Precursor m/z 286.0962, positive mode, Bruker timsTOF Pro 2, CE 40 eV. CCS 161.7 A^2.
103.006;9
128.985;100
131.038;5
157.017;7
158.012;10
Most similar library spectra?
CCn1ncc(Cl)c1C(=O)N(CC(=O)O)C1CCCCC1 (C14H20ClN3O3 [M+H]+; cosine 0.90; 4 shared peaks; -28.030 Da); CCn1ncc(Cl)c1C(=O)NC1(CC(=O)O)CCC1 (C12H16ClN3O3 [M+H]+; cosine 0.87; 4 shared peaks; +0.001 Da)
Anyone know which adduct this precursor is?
[M+H]+
Molecular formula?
C12H16ClN3O3
Assign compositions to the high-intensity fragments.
158.012 C5H5ClN3O+, 157.017 C6H6ClN2O+, 131.038 C5H8ClN2+, 128.985 C4H2ClN2O+, 103.006 C3H4ClN2+
Structure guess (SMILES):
CCn1ncc(Cl)c1C(=O)N(CC(=O)O)C1CCC1
Putative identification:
2-[1-(4-chloro-1-ethyl-1H-pyrazol-5-yl)-N-cyclobutylformamido]acetic acid
